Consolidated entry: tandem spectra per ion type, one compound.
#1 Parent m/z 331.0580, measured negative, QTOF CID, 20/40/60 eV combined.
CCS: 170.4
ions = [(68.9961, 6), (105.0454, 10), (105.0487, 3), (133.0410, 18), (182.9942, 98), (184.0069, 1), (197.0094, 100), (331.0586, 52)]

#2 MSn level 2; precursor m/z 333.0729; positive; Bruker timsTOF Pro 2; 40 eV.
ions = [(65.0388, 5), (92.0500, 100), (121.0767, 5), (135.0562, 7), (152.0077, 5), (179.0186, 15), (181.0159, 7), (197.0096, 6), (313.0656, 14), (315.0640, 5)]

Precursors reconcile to 332.0653 from 331.0580 as [M-H]-; 332.0656 from 333.0729 as [M+H]+.
formula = C13H12ClF3N4O
fragments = from the [M-H]- precursor, 197.0094 C6H5ClF3N2-; 182.9942 C5H3ClF3N2-; 133.0410 C7H5N2O-; 105.0454 C6H5N2-; 68.9961 CF3-
name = 2-[4-chloro-5-methyl-3-(trifluoromethyl)-1H-pyrazol-1-yl]-N-[(pyridin-3-yl)methyl]acetamide
smiles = Cc1c(Cl)c(C(F)(F)F)nn1CC(=O)NCc1cccnc1
